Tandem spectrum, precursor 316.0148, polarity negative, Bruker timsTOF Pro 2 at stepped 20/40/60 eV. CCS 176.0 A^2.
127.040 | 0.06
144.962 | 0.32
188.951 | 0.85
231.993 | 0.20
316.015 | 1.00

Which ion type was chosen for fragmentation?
[M-H]-
Possible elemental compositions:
C13H13Cl2NO4 (-0.3 ppm), C11H15Cl2F2NOS (+0.4 ppm), C12H4F5N3O2 (-0.9 ppm), C10H9FN3O6P (+2.4 ppm), C11H10Cl2FN5O (-8.1 ppm); 74 CHNOPSFCl formulas within 10 ppm
What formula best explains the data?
C13H13Cl2NO4
What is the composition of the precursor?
C13H12Cl2NO4-
What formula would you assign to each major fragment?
231.993 C9H8Cl2NO2-, 144.962 C6H3Cl2-, 127.040 C6H7O3-
Can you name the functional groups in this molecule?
carboxylic acid; amide; benzene ring; morpholine; aryl chloride
Which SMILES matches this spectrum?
O=C(O)CC1CN(C(=O)c2cccc(Cl)c2Cl)CCO1
